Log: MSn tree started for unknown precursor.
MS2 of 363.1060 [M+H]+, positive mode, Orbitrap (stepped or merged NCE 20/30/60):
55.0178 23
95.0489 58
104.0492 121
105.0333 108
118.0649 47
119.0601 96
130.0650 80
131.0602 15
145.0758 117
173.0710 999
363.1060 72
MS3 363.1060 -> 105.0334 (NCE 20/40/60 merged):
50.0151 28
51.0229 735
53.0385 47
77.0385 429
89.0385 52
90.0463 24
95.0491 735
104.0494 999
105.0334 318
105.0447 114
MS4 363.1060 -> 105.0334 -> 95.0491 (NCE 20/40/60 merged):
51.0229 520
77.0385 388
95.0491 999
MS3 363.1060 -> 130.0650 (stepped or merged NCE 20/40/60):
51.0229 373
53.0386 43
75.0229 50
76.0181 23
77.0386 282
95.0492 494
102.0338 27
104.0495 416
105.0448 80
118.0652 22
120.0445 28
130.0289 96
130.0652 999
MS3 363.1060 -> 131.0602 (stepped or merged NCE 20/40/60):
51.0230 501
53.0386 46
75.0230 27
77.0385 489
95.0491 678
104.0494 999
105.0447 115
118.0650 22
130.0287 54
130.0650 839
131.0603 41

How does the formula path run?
C17H14F3N4O2+ -(C9H7F3N2O2)-> C8H7N2+
Formula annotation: C17H13F3N4O2. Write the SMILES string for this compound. O=C(NCCc1nnc(-c2ccccc2)o1)c1ccnc(C(F)(F)F)c1.
